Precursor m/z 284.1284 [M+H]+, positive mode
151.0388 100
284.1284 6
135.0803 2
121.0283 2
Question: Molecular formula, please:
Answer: C17H17NO3
Question: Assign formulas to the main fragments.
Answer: 151.0388 C8H7O3+
Question: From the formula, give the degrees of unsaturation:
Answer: 10
Question: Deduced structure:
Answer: C1(NC(=O)c2occ3c2CCOC3)(c2ccccc2)CC1
Question: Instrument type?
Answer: Orbitrap ID-X
Question: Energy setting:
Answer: 20% (normalized)
